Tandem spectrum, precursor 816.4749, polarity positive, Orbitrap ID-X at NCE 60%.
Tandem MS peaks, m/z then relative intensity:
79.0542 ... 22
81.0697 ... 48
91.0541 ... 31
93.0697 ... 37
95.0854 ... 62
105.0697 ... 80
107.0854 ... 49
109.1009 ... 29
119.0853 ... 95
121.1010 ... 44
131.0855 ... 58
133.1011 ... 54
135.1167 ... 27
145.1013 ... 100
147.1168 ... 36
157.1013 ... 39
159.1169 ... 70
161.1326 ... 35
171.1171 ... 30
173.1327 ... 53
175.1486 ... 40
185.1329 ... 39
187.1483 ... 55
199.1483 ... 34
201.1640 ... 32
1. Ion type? [M+NH4]+
2. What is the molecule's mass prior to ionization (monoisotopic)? 798.4402
3. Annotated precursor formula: C41H70NO15+
4. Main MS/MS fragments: 145.1013 C11H13+; 119.0853 C9H11+; 105.0697 C8H9+
5. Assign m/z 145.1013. C11H13+
6. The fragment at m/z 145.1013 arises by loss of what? C30H57NO15
7. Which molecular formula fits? C41H66O15
8. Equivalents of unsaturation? 9
9. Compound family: Terpene glycosides
10. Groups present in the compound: ester; alcohol; glycoside
11. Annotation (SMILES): CC1(CO)CCC2(C(=O)OC3OC(CO)C(O)C(O)C3O)CCC3(C)C(=CCC4C5(C)CC(O)C(OC6OCC(O)C(O)C6O)C(C)(CO)C5CCC43C)C2C1
